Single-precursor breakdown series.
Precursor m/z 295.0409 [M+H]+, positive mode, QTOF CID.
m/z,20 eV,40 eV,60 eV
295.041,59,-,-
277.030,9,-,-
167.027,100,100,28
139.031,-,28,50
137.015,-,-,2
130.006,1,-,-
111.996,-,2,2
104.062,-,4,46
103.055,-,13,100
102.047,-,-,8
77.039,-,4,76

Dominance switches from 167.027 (C9H8ClO+) to 103.055 (C8H7+) across the collision energy range.
{"fragments": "167.027 C9H8ClO+, 139.031 C8H8Cl+, 104.062 C8H8+, 103.055 C8H7+, 77.039 C6H5+", "formula": "C14H12Cl2N2O", "smiles": "Cc1cc(Cl)c(C(=O)Nc2ncccc2Cl)cc1C"}
